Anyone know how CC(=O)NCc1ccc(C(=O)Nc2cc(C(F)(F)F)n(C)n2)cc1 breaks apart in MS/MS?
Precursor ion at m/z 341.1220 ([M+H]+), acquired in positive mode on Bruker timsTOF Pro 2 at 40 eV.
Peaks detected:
79.055/4%
89.039/14% "C7H5+"
90.047/30%
105.034/6% "C7H5O+"
106.066/20% "C7H8N+"
116.050/3% "C8H6N+"
118.042/100%
134.060/26% "C8H8NO+"
148.076/7% "C9H10NO+"
176.071/85% "C10H10NO2+"
192.039/4% "C6H5F3N3O+"
252.075/5% "C12H9F3N3+"
254.090/57% "C12H11F3N3+"
265.083/4%
282.085/20% "C13H11F3N3O+"
323.112/23% "C15H14F3N4O+"
